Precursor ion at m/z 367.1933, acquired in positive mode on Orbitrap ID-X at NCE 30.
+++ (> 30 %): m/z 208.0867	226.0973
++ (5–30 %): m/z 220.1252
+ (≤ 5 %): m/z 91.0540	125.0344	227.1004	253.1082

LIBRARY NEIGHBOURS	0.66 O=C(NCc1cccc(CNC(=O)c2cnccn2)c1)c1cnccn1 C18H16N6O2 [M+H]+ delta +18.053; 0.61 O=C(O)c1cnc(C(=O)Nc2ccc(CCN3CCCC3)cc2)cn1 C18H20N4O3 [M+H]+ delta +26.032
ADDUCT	[M+H-H2O]+
FORMULA	C19H25BN4O4
CLASS	Organic acids and derivatives > Carboxylic acids and derivatives > Amino acids, peptides, and analogues
GROUPS	amide, benzene ring
NAME	Bortezomib
SMILES	CC(C)CC(NC(=O)C(Cc1ccccc1)NC(=O)c1cnccn1)B(O)O
